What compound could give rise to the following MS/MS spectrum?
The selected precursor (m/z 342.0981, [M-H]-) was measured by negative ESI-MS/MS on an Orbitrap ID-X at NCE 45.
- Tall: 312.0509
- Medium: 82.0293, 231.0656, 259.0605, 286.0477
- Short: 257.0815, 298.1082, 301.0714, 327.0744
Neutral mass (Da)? 343.1056. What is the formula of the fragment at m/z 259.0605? C14H11O5-. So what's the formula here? C18H17NO6. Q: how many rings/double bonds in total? 11. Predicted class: Benzenoids > Benzene and substituted derivatives. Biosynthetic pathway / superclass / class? Polyketides; Aromatic polyketides; Usnic acid and derivatives. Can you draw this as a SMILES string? CC(=O)c1c(O)c(C)c(O)c2c1OC1=CC(=O)C(=C(C)N)C(=O)C12C. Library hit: Usenamine A. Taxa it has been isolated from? Dolichousnea longissima.
